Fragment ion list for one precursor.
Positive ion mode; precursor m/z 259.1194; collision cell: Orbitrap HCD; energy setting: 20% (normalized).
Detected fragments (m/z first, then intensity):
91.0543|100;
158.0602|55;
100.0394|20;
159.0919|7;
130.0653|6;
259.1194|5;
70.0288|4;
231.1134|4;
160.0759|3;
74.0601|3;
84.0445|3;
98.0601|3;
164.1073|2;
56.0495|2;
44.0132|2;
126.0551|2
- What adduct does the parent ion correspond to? [M+H]+
- Which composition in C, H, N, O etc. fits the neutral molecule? C13H14N4O2
- SMILES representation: O=C(c1cn(Cc2ccccc2)nn1)N1CC(O)C1
